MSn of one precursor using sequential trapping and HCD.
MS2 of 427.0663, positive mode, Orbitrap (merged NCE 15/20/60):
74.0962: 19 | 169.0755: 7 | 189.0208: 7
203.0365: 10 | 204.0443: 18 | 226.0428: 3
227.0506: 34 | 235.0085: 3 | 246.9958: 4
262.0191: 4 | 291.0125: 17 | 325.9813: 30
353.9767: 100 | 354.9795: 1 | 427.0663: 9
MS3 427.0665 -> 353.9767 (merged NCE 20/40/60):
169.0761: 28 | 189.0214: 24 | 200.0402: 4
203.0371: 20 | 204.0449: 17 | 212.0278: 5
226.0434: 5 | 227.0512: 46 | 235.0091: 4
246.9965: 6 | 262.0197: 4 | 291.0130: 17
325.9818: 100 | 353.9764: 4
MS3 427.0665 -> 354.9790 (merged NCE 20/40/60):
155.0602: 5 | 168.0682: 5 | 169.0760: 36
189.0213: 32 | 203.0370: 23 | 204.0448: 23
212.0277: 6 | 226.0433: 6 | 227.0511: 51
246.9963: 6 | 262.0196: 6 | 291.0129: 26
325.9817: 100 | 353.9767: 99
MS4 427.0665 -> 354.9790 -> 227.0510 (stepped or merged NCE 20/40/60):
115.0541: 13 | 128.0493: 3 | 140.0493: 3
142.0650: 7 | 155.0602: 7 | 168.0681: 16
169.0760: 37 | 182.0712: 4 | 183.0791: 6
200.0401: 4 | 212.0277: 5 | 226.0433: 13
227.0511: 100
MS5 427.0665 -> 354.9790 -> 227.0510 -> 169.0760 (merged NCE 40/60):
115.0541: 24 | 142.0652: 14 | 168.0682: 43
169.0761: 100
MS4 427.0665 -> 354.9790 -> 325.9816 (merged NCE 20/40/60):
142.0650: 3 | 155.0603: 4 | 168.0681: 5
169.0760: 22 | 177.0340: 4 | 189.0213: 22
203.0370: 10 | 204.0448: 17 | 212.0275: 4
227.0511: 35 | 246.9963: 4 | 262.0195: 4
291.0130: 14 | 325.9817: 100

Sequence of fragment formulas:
C17H20ClN4O3S2+ -(C4H11N)-> C13H9ClN3O3S2+
Adduct: [M+H]+
Formula: C17H19ClN4O3S2
Smiles: CCN(CC)C(=O)CSc1ncc2c(n1)-c1cc(Cl)ccc1N(C)S2(=O)=O
